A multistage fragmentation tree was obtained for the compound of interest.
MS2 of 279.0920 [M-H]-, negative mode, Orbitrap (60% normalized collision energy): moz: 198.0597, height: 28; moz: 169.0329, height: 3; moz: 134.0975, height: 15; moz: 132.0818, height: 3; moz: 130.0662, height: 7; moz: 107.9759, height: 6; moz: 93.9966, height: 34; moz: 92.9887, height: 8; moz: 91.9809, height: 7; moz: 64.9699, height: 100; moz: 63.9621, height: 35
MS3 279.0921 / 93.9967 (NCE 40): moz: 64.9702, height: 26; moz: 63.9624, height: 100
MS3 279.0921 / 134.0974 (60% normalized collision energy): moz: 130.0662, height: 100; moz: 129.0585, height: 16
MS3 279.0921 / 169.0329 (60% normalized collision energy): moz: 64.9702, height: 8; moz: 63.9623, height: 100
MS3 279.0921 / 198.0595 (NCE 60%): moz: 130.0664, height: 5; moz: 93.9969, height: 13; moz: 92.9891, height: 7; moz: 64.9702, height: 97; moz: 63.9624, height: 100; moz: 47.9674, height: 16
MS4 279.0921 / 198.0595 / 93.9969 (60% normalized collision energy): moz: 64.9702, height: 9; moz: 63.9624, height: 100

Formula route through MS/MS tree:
C12H15N4O2S-, minus C11H11N3 gives CH4NO2S-
C12H15N4O2S-, minus C4H6N4 gives C8H9O2S-
C12H15N4O2S-, minus C3H3N3 gives C9H12NO2S-, minus C8H8 gives CH4NO2S-
{"formula": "C12H16N4O2S", "smiles": "Cc1ccc(S(=O)(=O)N(C)Cc2ncn[nH]2)c(C)c1"}
